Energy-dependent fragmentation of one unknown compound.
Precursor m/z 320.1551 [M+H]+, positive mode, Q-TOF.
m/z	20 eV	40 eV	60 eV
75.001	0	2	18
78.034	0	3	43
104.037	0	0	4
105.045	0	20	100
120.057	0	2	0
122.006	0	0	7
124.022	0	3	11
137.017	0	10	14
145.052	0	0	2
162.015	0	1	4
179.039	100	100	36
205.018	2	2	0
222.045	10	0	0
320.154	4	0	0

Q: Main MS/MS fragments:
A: 222.045 C8H8N5OS+; 179.039 C7H7N4S+; 78.034 C5H4N+
Q: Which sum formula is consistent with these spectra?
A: C15H21N5OS
Q: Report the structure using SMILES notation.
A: CCC(CC)(CC)NC(=O)Nc1nnc(-c2ccccn2)s1
